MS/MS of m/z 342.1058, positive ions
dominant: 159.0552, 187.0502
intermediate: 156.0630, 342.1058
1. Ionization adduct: [M+H]+
2. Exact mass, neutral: 341.0987
3. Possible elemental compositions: C15H14F3N3O3 (-0.6 ppm), C8H20ClF3N5O2P (-2.9 ppm), C12H15F4N3O4 (-3.9 ppm); 41 CHNOPSFCl formulas within 5 ppm
4. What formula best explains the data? C15H14F3N3O3
5. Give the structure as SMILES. c1cccc2c(CC(=O)N3CCOC(C(F)(F)F)C3)n[nH]c(=O)c12
6. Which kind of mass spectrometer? Orbitrap ID-X
7. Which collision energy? NCE 30
